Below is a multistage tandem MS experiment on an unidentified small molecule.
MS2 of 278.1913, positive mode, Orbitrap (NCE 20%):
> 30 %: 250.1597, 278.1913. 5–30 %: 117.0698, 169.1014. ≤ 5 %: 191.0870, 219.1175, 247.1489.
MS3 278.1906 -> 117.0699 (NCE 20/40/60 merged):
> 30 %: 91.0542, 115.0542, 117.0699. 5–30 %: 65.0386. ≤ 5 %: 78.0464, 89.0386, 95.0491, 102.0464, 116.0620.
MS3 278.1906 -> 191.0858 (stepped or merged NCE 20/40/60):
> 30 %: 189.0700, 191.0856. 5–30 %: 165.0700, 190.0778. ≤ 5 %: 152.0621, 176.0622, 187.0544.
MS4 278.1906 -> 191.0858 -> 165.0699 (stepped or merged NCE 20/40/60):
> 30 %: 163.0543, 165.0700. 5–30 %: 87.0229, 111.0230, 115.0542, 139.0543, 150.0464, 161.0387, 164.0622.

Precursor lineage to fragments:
C20H24N+ -(C11H15N)-> C9H9+
C20H24N+ -(C5H13N)-> C15H11+ -(C2H2)-> C13H9+
Q: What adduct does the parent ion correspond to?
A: [M+H]+
Q: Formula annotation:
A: C20H23N
Q: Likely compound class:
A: Benzenoids / Anthracenes
Q: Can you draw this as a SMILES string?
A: CNCCCC12CCC(c3ccccc31)c1ccccc12
Q: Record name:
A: maprotiline
